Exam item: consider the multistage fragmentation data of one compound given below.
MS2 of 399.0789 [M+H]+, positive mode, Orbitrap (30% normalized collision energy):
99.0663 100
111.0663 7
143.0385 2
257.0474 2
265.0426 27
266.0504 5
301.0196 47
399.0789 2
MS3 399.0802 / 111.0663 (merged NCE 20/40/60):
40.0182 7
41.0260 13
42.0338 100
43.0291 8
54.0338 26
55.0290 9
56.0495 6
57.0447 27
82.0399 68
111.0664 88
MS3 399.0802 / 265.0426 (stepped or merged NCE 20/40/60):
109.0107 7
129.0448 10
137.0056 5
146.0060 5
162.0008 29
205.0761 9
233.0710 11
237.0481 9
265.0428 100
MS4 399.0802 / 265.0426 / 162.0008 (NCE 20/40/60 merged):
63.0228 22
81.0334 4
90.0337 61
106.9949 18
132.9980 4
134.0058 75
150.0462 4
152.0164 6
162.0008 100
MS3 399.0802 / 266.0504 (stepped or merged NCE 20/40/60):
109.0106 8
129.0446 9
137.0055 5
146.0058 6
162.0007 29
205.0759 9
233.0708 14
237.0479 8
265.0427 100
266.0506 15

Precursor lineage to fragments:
C18H16ClN6OS+, minus C3H7ClN4 gives C15H9N2OS+
Formula	C18H15ClN6OS
Smiles	Cc1nnc(SCc2nc3ccccc3c(=O)n2-c2ccccc2Cl)n1N
